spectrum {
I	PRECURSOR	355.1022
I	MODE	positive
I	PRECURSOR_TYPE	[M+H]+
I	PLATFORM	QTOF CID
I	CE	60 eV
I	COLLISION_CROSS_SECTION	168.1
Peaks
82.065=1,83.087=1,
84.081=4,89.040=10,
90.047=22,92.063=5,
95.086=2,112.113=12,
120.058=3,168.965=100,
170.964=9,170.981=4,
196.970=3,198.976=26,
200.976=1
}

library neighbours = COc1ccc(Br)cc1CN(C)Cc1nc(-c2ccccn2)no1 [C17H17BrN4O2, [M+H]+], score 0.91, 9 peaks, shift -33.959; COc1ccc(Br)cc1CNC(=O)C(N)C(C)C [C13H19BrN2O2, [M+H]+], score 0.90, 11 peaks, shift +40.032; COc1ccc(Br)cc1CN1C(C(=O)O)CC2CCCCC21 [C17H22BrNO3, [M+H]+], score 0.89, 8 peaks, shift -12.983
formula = C16H23BrN2O2
fragments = 198.976 C8H8BrO+, 168.965 C7H6Br+, 90.047 C7H6+
smiles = COc1ccc(Br)cc1CC(=O)N1CCCC(C(C)N)C1
